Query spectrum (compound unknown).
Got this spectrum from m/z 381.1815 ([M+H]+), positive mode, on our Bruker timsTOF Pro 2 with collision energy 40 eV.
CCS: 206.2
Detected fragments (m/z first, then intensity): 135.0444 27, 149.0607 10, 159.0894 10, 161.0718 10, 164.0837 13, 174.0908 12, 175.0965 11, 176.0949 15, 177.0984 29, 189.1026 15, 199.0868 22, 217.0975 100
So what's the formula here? C22H24N2O4. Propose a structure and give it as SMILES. CC1(C)Cc2cccc(OCC(=O)Nc3ccc4c(c3)CCCC(=O)N4)c2O1.
